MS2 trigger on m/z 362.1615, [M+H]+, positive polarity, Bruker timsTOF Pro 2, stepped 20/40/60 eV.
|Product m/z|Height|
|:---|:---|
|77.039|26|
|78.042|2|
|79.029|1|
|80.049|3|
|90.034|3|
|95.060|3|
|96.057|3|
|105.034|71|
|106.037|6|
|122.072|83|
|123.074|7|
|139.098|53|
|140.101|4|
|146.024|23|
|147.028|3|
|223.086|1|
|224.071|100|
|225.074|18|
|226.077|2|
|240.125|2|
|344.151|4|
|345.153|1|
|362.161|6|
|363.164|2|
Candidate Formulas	C20H19N5O2 (+1.0 ppm), C12H23N7O4S (+2.8 ppm), C18H24N3O3P (-3.6 ppm), C20H24FNO2S (+8.4 ppm); 65 CHNOPSFCl formulas within 10 ppm
Formula	C20H19N5O2
Precursor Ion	C20H20N5O2+
Fragments	224.071 C14H10NO2+, 139.098 C6H11N4+, 122.072 C6H8N3+, 105.034 C7H5O+, 77.039 C6H5+
Smiles	O=C(Nc1ccccc1C(=O)NCCNc1ncccn1)c1ccccc1
Name	2-benzamido-N-{2-[(pyrimidin-2-yl)amino]ethyl}benzamide
